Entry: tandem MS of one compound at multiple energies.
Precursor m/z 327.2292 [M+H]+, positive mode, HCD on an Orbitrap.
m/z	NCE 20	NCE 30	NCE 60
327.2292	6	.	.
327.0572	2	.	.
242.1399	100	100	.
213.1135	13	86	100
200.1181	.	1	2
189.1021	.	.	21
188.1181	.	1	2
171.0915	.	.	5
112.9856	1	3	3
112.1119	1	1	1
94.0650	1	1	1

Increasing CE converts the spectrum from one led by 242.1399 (C13H16N5+) to one led by 213.1135 (C12H13N4+).
Fragments	242.1399 C13H16N5+; 213.1135 C12H13N4+
Formula	C18H26N6
Smiles	CCCCN1CN=C(Nc2nc(C)c3cc(CC)ccc3n2)NC1
